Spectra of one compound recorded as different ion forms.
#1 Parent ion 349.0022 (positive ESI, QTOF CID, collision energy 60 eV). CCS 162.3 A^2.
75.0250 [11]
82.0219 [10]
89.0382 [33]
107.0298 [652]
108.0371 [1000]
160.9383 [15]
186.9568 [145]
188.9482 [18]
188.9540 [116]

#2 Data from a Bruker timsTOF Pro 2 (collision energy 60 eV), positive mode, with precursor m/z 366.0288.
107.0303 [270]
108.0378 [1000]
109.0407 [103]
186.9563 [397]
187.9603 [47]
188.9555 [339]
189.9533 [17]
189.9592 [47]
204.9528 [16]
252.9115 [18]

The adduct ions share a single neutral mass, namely 347.9949 from 349.0022 as [M+H]+, 347.9950 from 366.0288 as [M+NH4]+.
MolecularFormula:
C12H14BrFN2O2S
Which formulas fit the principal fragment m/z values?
from the [M+H]+ precursor, 186.9568 C7H5BrF+; 108.0371 C7H5F+; 107.0298 C7H4F+; 89.0382 C7H5+
Molecular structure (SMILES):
Cc1cc(F)c(Br)cc1S(=O)(=O)N(C)C(C)CC#N
Known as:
5-bromo-N-(1-cyanopropan-2-yl)-4-fluoro-N,2-dimethylbenzene-1-sulfonamide
